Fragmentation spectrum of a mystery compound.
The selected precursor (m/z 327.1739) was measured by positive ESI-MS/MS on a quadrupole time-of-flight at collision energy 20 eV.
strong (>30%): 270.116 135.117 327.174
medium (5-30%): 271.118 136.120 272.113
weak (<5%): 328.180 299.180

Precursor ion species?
[M+H]+
Chemical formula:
C16H26N2O3S
Detected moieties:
amide, sulfonamide
Structure, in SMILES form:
O=C(NCCS(=O)(=O)NC1CC1)C12CC3CC(CC(C3)C1)C2
What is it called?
N-[2-(cyclopropylsulfamoyl)ethyl]adamantane-1-carboxamide
